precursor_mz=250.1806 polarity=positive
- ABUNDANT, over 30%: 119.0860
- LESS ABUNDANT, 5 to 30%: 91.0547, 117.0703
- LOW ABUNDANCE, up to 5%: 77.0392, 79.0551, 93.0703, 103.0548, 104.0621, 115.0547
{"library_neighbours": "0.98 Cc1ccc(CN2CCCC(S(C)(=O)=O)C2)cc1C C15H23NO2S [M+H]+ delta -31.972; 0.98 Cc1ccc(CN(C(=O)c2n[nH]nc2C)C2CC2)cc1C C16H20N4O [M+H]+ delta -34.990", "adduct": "[M+H]+", "neutral_mass": "249.1729", "candidate_formulas": "C8H23N7S (-1.0 ppm), C15H23NO2 (+1.8 ppm), C12H24FNO3 (-2.8 ppm), C10H24ClN5 (+5.2 ppm), C8H20FN7O (+8.0 ppm)", "formula": "C15H23NO2", "precursor_ion": "C15H24NO2+", "fragments": "119.0860 C9H11+, 117.0703 C9H9+, 91.0547 C7H7+", "diagnostic_ions": "91.0547 = benzyl/tropylium; 77.0392 = phenyl", "groups": "alcohol, secondary amine, benzene ring", "smiles": "Cc1ccc(CNCC2(O)CCOCC2)c(C)c1", "instrument": "Bruker timsTOF Pro 2", "collision_energy": "40 eV", "ccs": "164.4"}
